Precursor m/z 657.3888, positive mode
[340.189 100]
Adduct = [2M+Na]+
Formula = C19H27NO3
Instrument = Bruker timsTOF Pro 2
Collision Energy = 20 eV
Ccs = 245.8
